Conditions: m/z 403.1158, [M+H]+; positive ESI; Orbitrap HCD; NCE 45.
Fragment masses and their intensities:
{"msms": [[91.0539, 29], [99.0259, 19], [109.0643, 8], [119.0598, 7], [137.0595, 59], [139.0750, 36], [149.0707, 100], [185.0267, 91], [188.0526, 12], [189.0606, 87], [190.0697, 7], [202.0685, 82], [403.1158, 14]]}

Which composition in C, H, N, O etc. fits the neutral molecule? C20H22N2O3S2
Connectivity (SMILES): COc1ccc(S(=O)(=O)NCCc2sc(-c3ccccc3)nc2C)cc1C
